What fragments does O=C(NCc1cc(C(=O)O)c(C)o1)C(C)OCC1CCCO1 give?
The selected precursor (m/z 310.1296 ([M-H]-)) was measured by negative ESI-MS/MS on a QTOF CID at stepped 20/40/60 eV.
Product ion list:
# Product m/z	Relative intensity
81.022	0.12
96.044	0.16
110.060	1.00
166.051	0.54
172.098	0.14
181.074	0.90
266.140	0.28
310.129	0.77
CCS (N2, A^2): 186.2
